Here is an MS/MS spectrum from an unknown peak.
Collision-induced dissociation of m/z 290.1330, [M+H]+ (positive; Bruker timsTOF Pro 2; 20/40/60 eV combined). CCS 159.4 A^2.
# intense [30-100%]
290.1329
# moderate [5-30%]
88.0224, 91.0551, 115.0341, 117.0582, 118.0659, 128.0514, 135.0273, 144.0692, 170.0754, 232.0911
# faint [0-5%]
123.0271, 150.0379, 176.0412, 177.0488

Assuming [M+H]+, subtracting the adduct gives 290.1330 - 1.0073 = 289.1257 Da for the neutral.
Elemental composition C15H19N3OS (+2.9 ppm, RDBE 8), picked from 27 formulas within 10 ppm.
Here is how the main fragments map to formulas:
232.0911 C12H14N3S+, loss of C3H6O
170.0754 C7H12N3S+, loss of C8H8O
118.0659 C8H8N+, loss of C7H12N2OS
117.0582 C8H7N+, loss of C7H13N2OS
115.0341 C4H7N2S+, loss of C11H13NO
91.0551 C7H7+, loss of C8H13N3OS; benzyl/tropylium
Annotation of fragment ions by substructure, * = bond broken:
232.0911 *C(CN(*)c1nc(CC)ns1)c1ccccc1
115.0341 *c1nc(CC)ns1
91.0551 *C(*)c1ccccc1
So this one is 4-(3-ethyl-1,2,4-thiadiazol-5-yl)-5-methyl-2-phenylmorpholine, C15H19N3OS, with SMILES CCc1nsc(N2CC(c3ccccc3)OCC2C)n1.
